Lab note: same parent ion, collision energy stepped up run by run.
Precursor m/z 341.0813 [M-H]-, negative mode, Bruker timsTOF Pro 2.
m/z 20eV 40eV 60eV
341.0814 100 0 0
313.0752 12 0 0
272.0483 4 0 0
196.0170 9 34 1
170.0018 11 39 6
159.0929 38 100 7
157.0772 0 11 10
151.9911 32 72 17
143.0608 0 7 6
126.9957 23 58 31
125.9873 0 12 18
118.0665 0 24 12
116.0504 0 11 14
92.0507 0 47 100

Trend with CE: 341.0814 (C17H14ClN4O2-) dominant early, 92.0507 (C6H6N-) dominant late.
{"fragments": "196.0170 C9H7ClNO2-; 170.0018 C7H5ClNO2-; 157.0772 C10H9N2-; 151.9911 C7H3ClNO-; 126.9957 C6H4ClO-; 118.0665 C8H8N-; 116.0504 C8H6N-; 92.0507 C6H6N-", "formula": "C17H15ClN4O2", "smiles": "CC(NC(=O)c1ccc(O)c(Cl)c1)c1cn(-c2ccccc2)nn1", "name": "3-chloro-4-hydroxy-N-[1-(1-phenyl-1H-1,2,3-triazol-4-yl)ethyl]benzamide"}
